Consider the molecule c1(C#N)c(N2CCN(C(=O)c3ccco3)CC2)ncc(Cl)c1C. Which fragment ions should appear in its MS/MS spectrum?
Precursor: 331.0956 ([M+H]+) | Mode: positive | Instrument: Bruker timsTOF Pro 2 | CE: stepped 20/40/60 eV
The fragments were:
major	95.0132 [C5H3O2+] 331.0964 [C16H16ClN4O2+]
moderate	138.0553 [C7H8NO2+] 194.0487 [C9H9ClN3+] 263.0702 [C12H12ClN4O+] 288.0540 [C14H11ClN3O2+]
minor	221.0596 235.0750
Collision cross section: 175.8
